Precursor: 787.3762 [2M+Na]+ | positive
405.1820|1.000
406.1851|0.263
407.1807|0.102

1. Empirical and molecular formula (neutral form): C19H30N2O4S
2. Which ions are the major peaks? 405.1820 C19H30N2NaO4S+
3. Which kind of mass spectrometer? Bruker timsTOF Pro 2
4. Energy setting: stepped 20/40/60 eV
5. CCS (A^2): 282.3
